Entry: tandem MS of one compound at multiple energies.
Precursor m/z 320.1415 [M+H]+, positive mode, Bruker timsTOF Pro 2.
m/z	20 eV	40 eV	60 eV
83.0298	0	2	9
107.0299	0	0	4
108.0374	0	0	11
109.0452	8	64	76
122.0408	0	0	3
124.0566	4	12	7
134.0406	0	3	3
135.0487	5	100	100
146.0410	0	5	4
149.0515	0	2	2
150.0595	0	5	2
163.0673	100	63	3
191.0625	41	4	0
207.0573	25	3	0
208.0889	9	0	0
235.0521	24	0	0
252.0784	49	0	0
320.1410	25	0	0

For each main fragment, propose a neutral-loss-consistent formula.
252.0784 C11H11FN3O3+; 235.0521 C11H8FN2O3+; 207.0573 C10H8FN2O2+; 191.0625 C10H8FN2O+; 163.0673 C9H8FN2+; 109.0452 C7H6F+; 108.0374 C7H5F+
Neutral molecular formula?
C16H18FN3O3
Any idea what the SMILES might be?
O=C(Cn1c(Cc2ccc(F)cc2)noc1=O)NC1CCCC1
Assigned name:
N-cyclopentyl-2-{3-[(4-fluorophenyl)methyl]-5-oxo-4,5-dihydro-1,2,4-oxadiazol-4-yl}acetamide
